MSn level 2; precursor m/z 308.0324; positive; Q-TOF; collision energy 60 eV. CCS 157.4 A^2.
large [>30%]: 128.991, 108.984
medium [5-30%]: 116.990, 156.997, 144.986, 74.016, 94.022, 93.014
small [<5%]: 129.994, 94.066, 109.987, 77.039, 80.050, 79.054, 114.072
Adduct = [M+H]+
Formula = C12H12ClF2NO2S
Smiles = O=S(=O)(c1ccc(F)cc1Cl)N1CC2C(CF)C2C1
